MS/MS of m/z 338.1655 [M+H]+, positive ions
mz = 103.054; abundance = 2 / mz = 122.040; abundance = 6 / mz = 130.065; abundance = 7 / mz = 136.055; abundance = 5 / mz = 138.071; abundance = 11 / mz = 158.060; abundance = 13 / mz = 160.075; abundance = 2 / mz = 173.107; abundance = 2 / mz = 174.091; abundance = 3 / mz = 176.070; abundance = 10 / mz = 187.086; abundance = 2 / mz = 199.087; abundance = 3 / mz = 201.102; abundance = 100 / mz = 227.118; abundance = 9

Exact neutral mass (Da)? 337.1590
What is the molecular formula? C20H20FN3O
Give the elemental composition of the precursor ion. C20H21FN3O+
Which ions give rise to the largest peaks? 227.118 C14H15N2O+, 201.102 C12H13N2O+, 158.060 C10H8NO+, 138.071 C8H9FN+, 130.065 C9H8N+
Substructures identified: phenol; aniline nitrogen; benzene ring; pyridine; piperazine; aryl fluoride
Molecular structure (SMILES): c1cc(F)ccc1N1CCN(c2cc(C)c3ccc(O)cc3n2)CC1
MS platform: Orbitrap ID-X
CE: 60% (normalized)
